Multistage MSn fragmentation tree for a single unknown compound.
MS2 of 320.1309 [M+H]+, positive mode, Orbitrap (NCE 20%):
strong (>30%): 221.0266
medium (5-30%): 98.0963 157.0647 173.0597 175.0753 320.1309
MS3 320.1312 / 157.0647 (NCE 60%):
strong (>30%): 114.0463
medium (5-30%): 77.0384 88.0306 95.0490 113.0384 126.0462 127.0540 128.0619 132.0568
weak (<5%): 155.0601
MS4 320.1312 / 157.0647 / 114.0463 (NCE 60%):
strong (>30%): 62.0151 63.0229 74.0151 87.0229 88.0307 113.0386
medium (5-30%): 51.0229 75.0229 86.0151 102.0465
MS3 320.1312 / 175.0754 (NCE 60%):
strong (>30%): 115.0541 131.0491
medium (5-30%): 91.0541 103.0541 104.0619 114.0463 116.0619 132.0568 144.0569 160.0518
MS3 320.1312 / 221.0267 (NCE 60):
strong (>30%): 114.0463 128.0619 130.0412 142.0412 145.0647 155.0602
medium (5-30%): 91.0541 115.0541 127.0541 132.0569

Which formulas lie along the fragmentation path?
C17H22NO3S+, minus C6H13NO2S gives C11H9O+, minus C2H3O gives C9H6+
C17H22NO3S+, minus C6H13N gives C11H9O3S+
{"formula": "C17H21NO3S", "smiles": "COc1ccc(S(=O)(=O)N2CCCC(C)C2)c2ccccc12"}
